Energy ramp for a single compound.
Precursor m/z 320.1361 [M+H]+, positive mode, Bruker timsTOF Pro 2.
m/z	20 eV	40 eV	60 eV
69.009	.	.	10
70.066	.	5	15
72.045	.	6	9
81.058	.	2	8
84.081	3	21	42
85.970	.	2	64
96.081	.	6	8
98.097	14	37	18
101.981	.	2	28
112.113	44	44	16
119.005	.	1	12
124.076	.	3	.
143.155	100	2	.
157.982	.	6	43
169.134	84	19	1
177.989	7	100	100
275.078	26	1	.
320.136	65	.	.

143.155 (C8H19N2+) is most intense at low collision energy but is overtaken by 177.989 (C4H2F2N3OS+) at high collision energy.
FORMULA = C12H19F2N5OS
SMILES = CN(CC1(N(C)C)CCC1)C(=O)Nc1nnc(C(F)F)s1
